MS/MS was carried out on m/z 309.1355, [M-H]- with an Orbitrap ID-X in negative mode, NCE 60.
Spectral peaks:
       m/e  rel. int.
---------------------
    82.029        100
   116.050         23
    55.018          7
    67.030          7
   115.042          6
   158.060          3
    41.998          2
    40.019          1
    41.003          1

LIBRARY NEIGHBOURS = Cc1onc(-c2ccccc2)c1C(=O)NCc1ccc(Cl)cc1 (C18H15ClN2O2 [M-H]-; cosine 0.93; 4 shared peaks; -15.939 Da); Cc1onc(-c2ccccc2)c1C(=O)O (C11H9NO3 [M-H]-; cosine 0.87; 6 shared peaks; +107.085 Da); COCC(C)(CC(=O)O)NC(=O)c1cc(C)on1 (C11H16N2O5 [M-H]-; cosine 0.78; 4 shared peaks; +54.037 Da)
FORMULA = C17H18N4O2
SMILES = Cc1onc(-c2ccccc2)c1C(=O)NCCCn1ccnc1
